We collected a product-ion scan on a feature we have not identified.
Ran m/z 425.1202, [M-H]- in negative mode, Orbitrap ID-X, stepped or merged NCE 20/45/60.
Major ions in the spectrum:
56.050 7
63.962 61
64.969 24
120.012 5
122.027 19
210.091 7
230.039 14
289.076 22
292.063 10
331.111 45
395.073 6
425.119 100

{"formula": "C19H26N2O5S2", "groups": "methoxy, sulfonamide, benzene ring", "smiles": "COc1ccc(-c2ccc(S(=O)(=O)NC(C)C)cc2)c(S(=O)(=O)NC(C)C)c1"}
